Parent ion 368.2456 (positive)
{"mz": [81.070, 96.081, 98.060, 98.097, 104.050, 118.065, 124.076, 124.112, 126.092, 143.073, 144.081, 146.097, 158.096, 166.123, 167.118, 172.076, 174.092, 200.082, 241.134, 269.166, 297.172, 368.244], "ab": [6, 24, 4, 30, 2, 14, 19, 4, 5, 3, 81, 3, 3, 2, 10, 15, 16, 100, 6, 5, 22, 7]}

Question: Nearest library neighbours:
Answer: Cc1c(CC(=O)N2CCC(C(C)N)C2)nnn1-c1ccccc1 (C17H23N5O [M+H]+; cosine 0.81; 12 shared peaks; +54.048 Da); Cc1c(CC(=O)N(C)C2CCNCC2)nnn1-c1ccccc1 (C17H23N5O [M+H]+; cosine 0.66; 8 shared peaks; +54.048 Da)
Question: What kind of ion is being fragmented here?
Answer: [M+H]+
Question: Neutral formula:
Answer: C21H29N5O
Question: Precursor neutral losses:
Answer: C4H9N (pyrrolidine) to 297.172
Question: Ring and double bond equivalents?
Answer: 10
Question: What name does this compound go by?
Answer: 2-(5-methyl-1-phenyl-1H-1,2,3-triazol-4-yl)-1-[4-(pyrrolidin-1-yl)azepan-1-yl]ethan-1-one
Question: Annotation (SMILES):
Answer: Cc1c(CC(=O)N2CCCC(N3CCCC3)CC2)nnn1-c1ccccc1
Question: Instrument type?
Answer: Bruker timsTOF Pro 2
Question: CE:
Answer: 40 eV
Question: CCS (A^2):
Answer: 188.4
